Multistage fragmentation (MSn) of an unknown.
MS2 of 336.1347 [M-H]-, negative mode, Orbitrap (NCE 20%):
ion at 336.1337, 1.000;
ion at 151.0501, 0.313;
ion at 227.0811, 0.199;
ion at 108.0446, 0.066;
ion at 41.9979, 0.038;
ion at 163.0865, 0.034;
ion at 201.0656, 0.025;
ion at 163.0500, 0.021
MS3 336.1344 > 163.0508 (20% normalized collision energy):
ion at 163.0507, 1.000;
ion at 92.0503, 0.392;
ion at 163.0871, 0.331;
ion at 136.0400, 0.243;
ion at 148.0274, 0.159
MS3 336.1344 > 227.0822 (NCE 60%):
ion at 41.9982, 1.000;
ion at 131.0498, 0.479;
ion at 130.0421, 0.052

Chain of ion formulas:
C19H18N3O3- -(C11H11NO)-> C8H7N2O2-
C19H18N3O3- -(C6H7NO)-> C13H11N2O2-
formula: C19H19N3O3
smiles: Cc1ccc(-c2nc(CCNC(=O)c3ccc(=O)n(C)c3)co2)cc1
